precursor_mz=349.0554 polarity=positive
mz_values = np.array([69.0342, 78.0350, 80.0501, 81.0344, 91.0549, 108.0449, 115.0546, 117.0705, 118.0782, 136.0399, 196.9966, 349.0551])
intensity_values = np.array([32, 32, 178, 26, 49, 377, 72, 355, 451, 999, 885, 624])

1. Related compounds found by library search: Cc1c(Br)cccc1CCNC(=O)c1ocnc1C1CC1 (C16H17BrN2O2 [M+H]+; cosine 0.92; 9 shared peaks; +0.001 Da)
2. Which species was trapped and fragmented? [M+H]+
3. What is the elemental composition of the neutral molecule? C16H17BrN2O2
4. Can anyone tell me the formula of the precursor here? C16H18BrN2O2+
5. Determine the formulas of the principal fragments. 196.9966 C9H10Br+; 136.0399 C7H6NO2+; 118.0782 C9H10+; 117.0705 C9H9+; 108.0449 C6H6NO+
6. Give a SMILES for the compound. Cc1c(Br)cccc1CCNC(=O)c1ncoc1C1CC1
7. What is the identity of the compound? N-[2-(3-bromo-2-methylphenyl)ethyl]-5-cyclopropyl-1,3-oxazole-4-carboxamide
8. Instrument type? Bruker timsTOF Pro 2
9. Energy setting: 20/40/60 eV combined
10. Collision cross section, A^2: 165.6
